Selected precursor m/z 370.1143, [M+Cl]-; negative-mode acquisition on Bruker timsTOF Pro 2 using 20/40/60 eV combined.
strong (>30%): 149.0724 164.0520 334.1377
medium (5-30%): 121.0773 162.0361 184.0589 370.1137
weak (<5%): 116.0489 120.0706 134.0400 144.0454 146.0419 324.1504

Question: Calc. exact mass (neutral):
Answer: 335.1445
Question: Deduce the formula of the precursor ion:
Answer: C17H19ClF2N3O2-
Question: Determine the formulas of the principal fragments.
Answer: 334.1377 C17H18F2N3O2-, 184.0589 C9H8F2NO-, 164.0520 C9H7FNO-, 162.0361 C9H5FNO-, 149.0724 C8H9N2O-, 144.0454 C9H6NO-, 134.0400 C8H5FN-, 121.0773 C7H9N2-
Question: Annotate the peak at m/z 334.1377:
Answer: C17H18F2N3O2-
Question: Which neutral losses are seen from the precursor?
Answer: ClH (hydrogen chloride) to 334.1377
Question: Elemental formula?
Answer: C17H19F2N3O2
Question: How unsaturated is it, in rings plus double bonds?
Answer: 9
Question: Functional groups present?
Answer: amide, benzene ring, imidazole, aryl fluoride
Question: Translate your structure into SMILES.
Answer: Cc1c[nH]c(C2(NC(=O)CCc3cccc(F)c3F)CCOC2)n1
